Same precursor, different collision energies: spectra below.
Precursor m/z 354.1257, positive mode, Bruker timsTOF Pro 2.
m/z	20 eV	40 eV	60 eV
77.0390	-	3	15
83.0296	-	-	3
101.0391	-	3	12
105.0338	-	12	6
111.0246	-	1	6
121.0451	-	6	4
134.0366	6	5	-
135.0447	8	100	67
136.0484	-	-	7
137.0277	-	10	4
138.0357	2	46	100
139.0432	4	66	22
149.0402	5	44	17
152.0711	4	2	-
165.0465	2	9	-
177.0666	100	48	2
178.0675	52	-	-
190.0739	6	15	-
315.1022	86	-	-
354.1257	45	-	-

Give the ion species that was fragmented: [M+H]+. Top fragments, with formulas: 315.1022 C16H14FN3O3+, 190.0739 C10H10N2O2+, 178.0675 C10H9FNO+, 149.0402 C9H6FO+, 139.0432 C7H6FNO+, 138.0357 C7H5FNO+, 105.0338 C7H5O+, 101.0391 C8H5+. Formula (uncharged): C19H16FN3O3. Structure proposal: C#CCOc1ccc(F)cc1NCc1nnc(-c2ccccc2OC)o1.
